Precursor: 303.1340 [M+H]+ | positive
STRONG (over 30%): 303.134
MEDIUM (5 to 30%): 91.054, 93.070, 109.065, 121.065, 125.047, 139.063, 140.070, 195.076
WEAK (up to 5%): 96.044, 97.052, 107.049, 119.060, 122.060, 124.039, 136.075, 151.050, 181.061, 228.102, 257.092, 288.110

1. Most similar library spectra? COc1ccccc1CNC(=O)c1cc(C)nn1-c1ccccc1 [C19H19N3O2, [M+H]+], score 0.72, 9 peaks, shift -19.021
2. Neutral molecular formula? C16H18N2O4
3. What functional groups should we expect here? amide; methoxy; benzene ring; pyridine
4. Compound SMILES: COc1ccccc1CNC(=O)c1cc(=O)c(OC)cn1C
5. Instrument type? Orbitrap ID-X
6. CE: NCE 20/45/60 merged
